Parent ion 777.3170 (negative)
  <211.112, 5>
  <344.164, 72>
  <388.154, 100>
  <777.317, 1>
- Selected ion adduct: [2M-H]-
- Uncharged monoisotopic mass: 389.1627
- Which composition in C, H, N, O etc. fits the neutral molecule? C24H23NO4
- Precursor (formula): C48H45N2O8-
- Label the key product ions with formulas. 388.154 C24H22NO4-; 344.164 C23H22NO2-; 211.112 C15H15O-
- Propose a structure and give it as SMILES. c1ccc(CC(=O)O)cc1NC(=O)Cc1cccc(OCc2cccc(C)c2)c1
- MS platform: Bruker timsTOF Pro 2
- Energy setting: 20 eV
- CCS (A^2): 275.6
